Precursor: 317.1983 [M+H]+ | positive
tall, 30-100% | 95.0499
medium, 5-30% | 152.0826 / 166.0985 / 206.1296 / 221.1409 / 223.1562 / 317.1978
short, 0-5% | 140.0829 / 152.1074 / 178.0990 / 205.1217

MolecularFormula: C17H24N4O2
What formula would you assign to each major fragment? 206.1296 C11H16N3O+, 166.0985 C8H12N3O+, 95.0499 C6H7O+
Structure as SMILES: CCn1ccnc(N2CCC(NCc3occc3C)CC2)c1=O
Which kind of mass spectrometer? Bruker timsTOF Pro 2
Collision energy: 20 eV
CCS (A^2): 175.2
